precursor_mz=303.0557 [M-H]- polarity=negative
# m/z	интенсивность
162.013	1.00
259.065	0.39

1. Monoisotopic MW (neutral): 304.0630
2. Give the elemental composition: C13H12N4O3S
3. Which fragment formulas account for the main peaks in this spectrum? 259.065 C12H11N4OS-, 162.013 C7H4N3S-
4. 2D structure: O=C(O)C1CCCN1C(=O)c1cnc(-c2ncccn2)s1
5. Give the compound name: (2R)-1-[2-(pyrimidin-2-yl)-1,3-thiazole-5-carbonyl]pyrrolidine-2-carboxylic acid
6. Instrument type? Bruker timsTOF Pro 2
7. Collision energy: 20 eV
8. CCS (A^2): 183.8
